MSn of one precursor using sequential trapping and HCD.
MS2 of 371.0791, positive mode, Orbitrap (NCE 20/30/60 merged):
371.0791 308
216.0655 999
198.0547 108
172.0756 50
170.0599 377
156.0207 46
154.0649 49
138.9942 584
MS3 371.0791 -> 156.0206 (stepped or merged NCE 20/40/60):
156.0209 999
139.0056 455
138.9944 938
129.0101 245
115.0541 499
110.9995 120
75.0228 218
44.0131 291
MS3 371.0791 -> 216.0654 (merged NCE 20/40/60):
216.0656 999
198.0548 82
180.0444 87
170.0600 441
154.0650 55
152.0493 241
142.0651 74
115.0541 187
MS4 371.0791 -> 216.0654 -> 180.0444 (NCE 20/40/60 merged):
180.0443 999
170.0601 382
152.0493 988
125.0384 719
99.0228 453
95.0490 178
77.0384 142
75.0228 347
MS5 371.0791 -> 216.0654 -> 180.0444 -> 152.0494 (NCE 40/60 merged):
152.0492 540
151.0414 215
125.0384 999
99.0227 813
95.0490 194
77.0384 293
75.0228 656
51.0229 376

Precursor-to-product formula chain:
C19H16ClN2O4+ -(C12H9NO3)-> C7H7ClNO+
C19H16ClN2O4+ -(C7H6ClNO)-> C12H10NO3+ -(H4O2)-> C12H6NO+ -(CO)-> C11H6N+
Q: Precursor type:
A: [M+H]+
Q: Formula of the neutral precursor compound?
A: C19H15ClN2O4
Q: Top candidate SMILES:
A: O=C(NC(Cc1cc(=O)[nH]c2ccccc12)C(=O)O)c1ccccc1Cl
